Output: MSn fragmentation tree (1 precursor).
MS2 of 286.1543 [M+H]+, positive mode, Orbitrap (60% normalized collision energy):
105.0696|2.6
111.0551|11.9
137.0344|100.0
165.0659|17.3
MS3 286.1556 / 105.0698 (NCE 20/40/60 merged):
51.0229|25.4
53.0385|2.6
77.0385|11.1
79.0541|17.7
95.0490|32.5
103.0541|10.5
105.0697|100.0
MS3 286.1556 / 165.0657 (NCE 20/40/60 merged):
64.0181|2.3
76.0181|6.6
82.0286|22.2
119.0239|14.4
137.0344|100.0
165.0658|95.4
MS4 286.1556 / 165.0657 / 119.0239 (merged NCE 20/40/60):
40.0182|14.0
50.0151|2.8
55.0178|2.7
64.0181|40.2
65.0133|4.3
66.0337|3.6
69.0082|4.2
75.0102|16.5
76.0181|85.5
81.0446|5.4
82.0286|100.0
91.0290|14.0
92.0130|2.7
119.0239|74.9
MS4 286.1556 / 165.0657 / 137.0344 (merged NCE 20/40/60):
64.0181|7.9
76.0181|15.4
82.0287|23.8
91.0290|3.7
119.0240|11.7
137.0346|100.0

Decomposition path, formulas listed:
C16H20N3O2+, minus C8H11N3O2 gives C8H9+
C16H20N3O2+, minus C8H11N gives C8H9N2O2+, minus C2H6O gives C6H3N2O+
C16H20N3O2+, minus C8H11N gives C8H9N2O2+, minus C2H4 gives C6H5N2O2+
{"formula": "C16H19N3O2", "smiles": "CCn1cc(NC(=O)NC(C)c2ccccc2)ccc1=O"}
